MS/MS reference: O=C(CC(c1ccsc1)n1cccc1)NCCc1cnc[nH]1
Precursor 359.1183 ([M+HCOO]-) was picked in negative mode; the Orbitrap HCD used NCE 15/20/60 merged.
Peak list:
41.9980 10; 44.9977 2; 66.0344 15; 81.0452 13; 93.0452 7; 152.0168 43; 246.0701 100; 313.1128 45
